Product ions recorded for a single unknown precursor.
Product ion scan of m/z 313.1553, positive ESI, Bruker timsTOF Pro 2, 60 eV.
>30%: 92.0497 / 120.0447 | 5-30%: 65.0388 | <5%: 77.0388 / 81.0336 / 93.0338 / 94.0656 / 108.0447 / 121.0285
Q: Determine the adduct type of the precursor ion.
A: [M+H]+
Q: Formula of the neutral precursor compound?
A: C18H20N2O3
Q: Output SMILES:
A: CCOc1ccc(NC(=O)c2ccc(NC(=O)CC)cc2)cc1
